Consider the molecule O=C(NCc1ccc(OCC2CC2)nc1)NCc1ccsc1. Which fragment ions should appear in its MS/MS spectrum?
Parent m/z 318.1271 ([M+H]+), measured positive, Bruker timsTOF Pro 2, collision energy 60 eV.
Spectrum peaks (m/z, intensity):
78.034 181 C5H4N+
80.050 206 C5H6N+
90.034 60 C6H4N+
91.042 50 C6H5N+
96.044 50 C5H6NO+
97.011 475 C5H5S+
99.006 29
105.045 314 C6H5N2+
106.029 166 C6H4NO+
108.045 354 C6H6NO+
133.040 999 C7H5N2O+
151.051 871 C7H7N2O2+
CCS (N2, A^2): 179.5
